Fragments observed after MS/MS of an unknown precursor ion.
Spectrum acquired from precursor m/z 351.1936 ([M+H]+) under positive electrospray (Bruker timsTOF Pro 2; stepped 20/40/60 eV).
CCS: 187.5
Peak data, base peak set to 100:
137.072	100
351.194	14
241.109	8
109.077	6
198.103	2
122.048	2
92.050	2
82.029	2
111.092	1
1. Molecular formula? C19H22N6O
2. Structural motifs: amide, benzene ring, pyrrolidine, pyrazole
3. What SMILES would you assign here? CCc1nn(C)cc1C(=O)N1CCCC1c1nc(-c2ccccc2)n[nH]1
